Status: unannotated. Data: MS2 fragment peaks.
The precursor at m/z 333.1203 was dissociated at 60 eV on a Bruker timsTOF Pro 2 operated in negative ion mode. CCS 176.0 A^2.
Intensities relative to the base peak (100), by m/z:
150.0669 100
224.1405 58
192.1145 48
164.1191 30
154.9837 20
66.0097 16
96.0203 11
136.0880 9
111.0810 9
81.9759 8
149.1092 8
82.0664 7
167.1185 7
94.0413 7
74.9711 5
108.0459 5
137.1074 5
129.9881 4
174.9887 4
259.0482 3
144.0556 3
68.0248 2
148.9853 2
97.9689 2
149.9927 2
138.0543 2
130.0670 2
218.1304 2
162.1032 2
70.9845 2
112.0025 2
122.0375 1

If [M-H]- is correct, the neutral compound is 333.1203 + 1.0073 = 334.1276 Da.
Mass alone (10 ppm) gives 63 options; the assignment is C13H20F2N4O2S, error +0.2 ppm, RDBE 5.
Annotated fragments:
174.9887 C4HF2N4S-, loss of C9H18O2
167.1185 C9H15N2O-, loss of C4H4F2N2OS
154.9837 C4FN4S-, loss of C9H19FO2
137.1074 C8H13N2-, loss of C5H6F2N2O2S
129.9881 C3HFN3S-, loss of C10H18FNO2
111.0810 C7H11O-, loss of C6H8F2N4OS
82.0664 C5H8N-, loss of C8H11F2N3O2S
Top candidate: N-[5-(difluoromethyl)-1,3,4-thiadiazol-2-yl]-2-(methoxymethyl)-2-propylpyrrolidine-1-carboxamide, C13H20F2N4O2S, SMILES CCCC1(COC)CCCN1C(=O)Nc1nnc(C(F)F)s1
